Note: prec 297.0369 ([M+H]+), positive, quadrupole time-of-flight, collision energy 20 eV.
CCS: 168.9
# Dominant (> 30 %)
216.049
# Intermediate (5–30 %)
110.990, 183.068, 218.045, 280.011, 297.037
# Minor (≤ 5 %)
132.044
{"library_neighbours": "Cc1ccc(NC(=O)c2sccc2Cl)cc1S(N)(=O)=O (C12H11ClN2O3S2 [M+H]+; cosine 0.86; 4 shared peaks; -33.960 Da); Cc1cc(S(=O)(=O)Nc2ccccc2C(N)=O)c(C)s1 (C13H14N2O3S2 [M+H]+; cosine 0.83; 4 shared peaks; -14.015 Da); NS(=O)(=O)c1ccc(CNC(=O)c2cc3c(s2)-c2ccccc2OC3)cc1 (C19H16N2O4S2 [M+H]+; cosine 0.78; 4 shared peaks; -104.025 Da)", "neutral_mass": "296.0289", "candidate_formulas": "C8H9FN2O9 (+1.4 ppm), C12H12N2O3S2 (+2.3 ppm), C9H8ClF3N4O2 (+2.8 ppm), C10H3F3N6O2 (+9.0 ppm); 73 CHNOPSFCl formulas within 10 ppm", "formula": "C12H12N2O3S2", "neutral_losses": "H3N (ammonia) to 280.011", "smiles": "Cc1ccc(NC(=O)c2ccsc2)cc1S(N)(=O)=O"}
